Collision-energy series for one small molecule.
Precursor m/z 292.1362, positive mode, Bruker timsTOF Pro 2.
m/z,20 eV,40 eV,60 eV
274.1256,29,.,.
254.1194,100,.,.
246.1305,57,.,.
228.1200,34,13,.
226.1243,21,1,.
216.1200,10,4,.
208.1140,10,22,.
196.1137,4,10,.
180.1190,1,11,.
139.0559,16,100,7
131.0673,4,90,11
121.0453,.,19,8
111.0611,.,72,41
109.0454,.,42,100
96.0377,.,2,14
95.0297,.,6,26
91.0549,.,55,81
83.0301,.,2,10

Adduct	[M+H]+
Fragments	274.1256 C13H18F2NO3+; 246.1305 C12H18F2NO2+; 228.1200 C12H16F2NO+; 226.1243 C12H17FNO2+; 216.1200 C11H16F2NO+; 208.1140 C9H16F2NO2+; 196.1137 C11H15FNO+; 180.1190 C8H16F2NO+
Formula	C13H19F2NO4
Smiles	CC1(NC(=O)C(F)(F)C2(O)CCCCC2)CCOC1=O
Name	2,2-difluoro-2-(1-hydroxycyclohexyl)-N-(3-methyl-2-oxooxolan-3-yl)acetamide
